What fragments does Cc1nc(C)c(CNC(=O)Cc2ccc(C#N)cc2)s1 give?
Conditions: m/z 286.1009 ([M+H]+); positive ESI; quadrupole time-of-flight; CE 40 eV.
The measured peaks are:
73.0111[23] / 85.0112[241] / 85.0767[68] / 89.0396[29] <C7H5+> /
102.0379[105] / 109.0773[21] / 114.0377[315] <C5H8NS+> / 116.0501[317] <C8H6N+> /
126.0379[999] <C6H8NS+> / 141.0489[31] <C6H9N2S+> / 142.0569[27] <C6H10N2S+> / 286.1013[105] <C15H16N3OS+>
